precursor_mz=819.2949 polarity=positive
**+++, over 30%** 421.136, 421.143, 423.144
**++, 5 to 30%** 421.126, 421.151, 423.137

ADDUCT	[2M+Na]+
NEUTRAL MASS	398.1510
FORMULA	C21H23ClN4O2
INSTRUMENT	Bruker timsTOF Pro 2
COLLISION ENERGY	20 eV
